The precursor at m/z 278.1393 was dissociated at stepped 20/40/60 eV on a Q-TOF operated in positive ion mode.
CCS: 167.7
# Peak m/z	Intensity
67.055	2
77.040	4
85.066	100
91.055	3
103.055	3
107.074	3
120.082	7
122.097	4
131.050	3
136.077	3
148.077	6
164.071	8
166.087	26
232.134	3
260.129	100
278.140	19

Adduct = [M+H]+
Formula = C15H19NO4
Smiles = Cc1cc(C)c(C(=O)O)cc1NC(=O)C1CCCCO1
